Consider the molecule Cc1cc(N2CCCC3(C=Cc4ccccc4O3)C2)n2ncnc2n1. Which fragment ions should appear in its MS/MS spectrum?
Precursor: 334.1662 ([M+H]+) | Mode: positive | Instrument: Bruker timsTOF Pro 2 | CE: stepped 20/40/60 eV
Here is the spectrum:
# +++ over 30%
162.078 334.167
# ++ 5 to 30%
129.070 157.065 306.135
# + up to 5%
109.052
Ion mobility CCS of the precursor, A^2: 170.2
